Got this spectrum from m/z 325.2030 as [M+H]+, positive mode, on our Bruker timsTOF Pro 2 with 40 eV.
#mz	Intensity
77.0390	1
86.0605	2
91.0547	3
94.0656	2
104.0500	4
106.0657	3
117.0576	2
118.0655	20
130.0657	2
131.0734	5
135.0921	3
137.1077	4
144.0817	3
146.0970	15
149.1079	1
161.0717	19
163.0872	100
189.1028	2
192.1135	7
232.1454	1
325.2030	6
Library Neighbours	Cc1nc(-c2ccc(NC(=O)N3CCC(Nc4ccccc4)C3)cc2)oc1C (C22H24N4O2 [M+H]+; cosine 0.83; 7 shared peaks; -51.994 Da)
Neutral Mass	324.1950
Candidate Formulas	C19H24N4O (+2.2 ppm), C17H29N2O2P (-2.9 ppm), C9H22F2N10O (+3.4 ppm), C19H32S2 (+3.6 ppm), C17H34Cl2O (-9.1 ppm); 24 CHNOPSFCl formulas within 10 ppm
Formula	C19H24N4O
Smiles	Cn1nc2c(c1C(=O)N1CCC(Nc3ccccc3)C1)CCCC2
